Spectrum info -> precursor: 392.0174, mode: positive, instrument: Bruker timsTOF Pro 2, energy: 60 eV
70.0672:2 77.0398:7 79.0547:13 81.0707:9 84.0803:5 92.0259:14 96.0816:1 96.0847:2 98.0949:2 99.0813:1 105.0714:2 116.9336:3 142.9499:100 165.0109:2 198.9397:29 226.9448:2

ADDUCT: [M+H]+
NEUTRAL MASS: 391.0089
FORMULA: C14H18BrNO5S
FRAGMENTS: 198.9397 C7H4BrO2+, 92.0259 C6H4O+, 81.0707 C6H9+, 79.0547 C6H7+, 77.0398 C6H5+
DIAGNOSTIC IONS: 77.0398 = phenyl
SMILES: CN(CC1CCCOC1)S(=O)(=O)c1ccc(C(=O)O)cc1Br
